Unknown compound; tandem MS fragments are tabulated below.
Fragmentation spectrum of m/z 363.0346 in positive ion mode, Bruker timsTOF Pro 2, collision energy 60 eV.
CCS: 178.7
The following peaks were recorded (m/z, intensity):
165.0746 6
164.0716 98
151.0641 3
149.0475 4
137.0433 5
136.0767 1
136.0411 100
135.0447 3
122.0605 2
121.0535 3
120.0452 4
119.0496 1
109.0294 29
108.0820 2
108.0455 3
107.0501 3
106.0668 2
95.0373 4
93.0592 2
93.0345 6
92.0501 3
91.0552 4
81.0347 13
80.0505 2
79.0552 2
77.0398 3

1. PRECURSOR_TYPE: [M+H]+
2. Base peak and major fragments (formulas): 164.0716 C9H10NO2+; 149.0475 C8H7NO2+; 136.0411 C7H6NO2+; 120.0452 C7H6NO+; 109.0294 C6H5O2+; 95.0373 C5H5NO+; 93.0345 C6H5O+; 81.0347 C5H5O+
3. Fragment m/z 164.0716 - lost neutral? C7H6BrNO
4. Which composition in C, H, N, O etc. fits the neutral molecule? C16H15BrN2O3
5. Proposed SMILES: c1cc(Br)ccc1NC(=O)CNc1cccc2c1OCCO2
6. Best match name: N-(4-bromophenyl)-2-[(2,3-dihydro-1,4-benzodioxin-5-yl)amino]acetamide
